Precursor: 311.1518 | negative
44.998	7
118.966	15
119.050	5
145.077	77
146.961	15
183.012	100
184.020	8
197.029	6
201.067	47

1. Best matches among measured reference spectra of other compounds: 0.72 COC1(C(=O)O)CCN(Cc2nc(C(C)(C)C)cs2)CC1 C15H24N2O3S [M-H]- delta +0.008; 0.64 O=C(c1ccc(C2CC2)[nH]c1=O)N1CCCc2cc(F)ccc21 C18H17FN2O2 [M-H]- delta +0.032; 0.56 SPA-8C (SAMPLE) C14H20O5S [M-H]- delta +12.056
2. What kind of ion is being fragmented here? [M-H]-
3. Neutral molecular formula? C17H20N4O2
4. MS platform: Orbitrap ID-X
5. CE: NCE 60%
